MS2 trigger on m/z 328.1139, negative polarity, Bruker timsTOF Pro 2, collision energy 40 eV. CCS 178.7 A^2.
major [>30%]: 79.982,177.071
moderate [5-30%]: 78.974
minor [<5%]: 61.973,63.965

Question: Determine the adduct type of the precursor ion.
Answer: [M-H]-
Question: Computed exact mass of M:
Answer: 329.1209
Question: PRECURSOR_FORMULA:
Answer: C14H19FN3O3S-
Question: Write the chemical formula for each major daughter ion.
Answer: 177.071 C6H13N2O2S-, 79.982 H2NO2S-, 78.974 HNO2S-
Question: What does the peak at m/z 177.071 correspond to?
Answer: C6H13N2O2S-
Question: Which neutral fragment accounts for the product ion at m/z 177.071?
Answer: C8H6FNO
Question: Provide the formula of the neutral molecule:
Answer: C14H20FN3O3S
Question: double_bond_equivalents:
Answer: 6
Question: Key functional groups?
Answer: sulfonamide, urea, benzene ring, piperidine, aryl fluoride
Question: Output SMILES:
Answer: C1CN(C(=O)NCc2cccc(F)c2)CCC1CS(N)(=O)=O
